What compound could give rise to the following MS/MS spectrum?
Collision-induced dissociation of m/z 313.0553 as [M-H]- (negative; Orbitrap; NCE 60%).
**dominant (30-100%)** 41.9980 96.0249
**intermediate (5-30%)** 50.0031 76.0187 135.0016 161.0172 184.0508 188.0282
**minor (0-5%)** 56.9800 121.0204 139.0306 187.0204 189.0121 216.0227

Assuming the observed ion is [M-H]-, M is 313.0553 + 1.0073 = 314.0626 Da.
Taking C15H11FN4OS from the 37 candidates at 5 ppm (-3.8 ppm error, RDBE 12).
With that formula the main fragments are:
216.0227 C10H6N3OS-, loss of C5H4FN
188.0282 C9H6N3S-, loss of C6H4FNO
161.0172 C8H5N2S-, loss of C7H5FN2O
96.0249 C5H3FN-, loss of C10H7N3OS
76.0187 C5H2N-, loss of C10H8FN3OS
41.9980 CNO-, loss of C14H10FN3S; cyanate
Annotation: c1ncc(C(=O)NCc2nccnc2-c2ccsc2)cc1F, C15H11FN4OS
